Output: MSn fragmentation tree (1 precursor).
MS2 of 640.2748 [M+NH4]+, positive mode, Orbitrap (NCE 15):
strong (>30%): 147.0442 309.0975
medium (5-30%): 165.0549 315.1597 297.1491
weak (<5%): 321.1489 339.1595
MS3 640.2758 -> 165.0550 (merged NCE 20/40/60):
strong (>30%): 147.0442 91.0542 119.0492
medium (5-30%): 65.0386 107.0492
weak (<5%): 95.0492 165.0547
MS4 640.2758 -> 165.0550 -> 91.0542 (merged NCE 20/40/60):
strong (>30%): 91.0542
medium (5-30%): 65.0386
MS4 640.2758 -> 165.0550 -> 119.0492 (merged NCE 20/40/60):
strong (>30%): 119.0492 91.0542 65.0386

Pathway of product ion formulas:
C34H42NO11+ -(C25H33NO8)-> C9H9O3+ -(C2H2O3)-> C7H7+
C34H42NO11+ -(C25H33NO8)-> C9H9O3+ -(CH2O2)-> C8H7O+
Formula: C34H38O11
Smiles: O=C(CCc1ccc(O)cc1)CC(CCc1ccc(O)cc1)OC1OC(COC(=O)C=Cc2ccc(O)cc2)C(O)C(O)C1O
